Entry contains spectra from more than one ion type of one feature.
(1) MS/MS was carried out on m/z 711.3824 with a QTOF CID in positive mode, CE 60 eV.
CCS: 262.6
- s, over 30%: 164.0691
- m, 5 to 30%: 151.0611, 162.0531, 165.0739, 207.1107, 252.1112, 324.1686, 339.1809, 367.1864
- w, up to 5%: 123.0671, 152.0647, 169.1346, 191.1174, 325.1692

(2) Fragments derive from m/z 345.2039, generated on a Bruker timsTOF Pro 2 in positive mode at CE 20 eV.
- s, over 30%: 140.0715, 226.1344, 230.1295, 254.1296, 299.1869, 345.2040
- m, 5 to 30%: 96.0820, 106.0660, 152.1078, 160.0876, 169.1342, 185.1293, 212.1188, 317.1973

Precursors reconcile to 344.1966 from 711.3824 as [2M+Na]+, 344.1966 from 345.2039 as [M+H]+.
Which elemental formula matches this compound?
C17H24N6O2
What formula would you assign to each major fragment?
from the [M+H]+ precursor, 185.1293 C9H17N2O2+; 169.1342 C9H17N2O+; 140.0715 C7H10NO2+; 106.0660 C7H8N+; 96.0820 C6H10N+
Suggested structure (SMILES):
Cc1ccc(-n2nnnc2N2CCCC(O)(CC(=O)N(C)C)C2)cc1
